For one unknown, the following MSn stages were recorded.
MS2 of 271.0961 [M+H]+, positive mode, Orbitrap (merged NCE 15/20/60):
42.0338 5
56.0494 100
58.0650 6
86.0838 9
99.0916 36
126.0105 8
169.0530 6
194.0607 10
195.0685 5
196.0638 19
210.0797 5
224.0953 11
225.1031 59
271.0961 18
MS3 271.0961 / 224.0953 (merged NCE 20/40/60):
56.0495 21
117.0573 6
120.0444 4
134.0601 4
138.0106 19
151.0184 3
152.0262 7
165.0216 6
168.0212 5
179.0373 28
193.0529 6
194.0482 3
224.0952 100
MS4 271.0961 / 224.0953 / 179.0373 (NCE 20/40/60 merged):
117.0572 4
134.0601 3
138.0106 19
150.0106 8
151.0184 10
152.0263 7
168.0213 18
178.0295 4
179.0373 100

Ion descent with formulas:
C11H16ClN4O2+, minus HNO2 gives C11H15ClN3+, minus C2H7N gives C9H8ClN2+
Based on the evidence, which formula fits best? C11H15ClN4O2. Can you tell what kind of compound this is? Halopyridines. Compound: Nitenpyram. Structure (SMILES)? CCN(Cc1ccc(Cl)nc1)C(=C[N+](=O)[O-])NC.
